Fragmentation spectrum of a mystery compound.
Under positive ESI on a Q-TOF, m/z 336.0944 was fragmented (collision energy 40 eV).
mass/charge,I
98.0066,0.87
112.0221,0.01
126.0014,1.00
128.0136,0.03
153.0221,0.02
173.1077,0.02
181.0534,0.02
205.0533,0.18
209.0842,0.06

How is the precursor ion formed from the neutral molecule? [M+H]+. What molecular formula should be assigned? C16H18ClN3OS. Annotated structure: Cc1ncc(C(=O)Nc2cc(Cl)ccc2N2CCCCC2)s1.
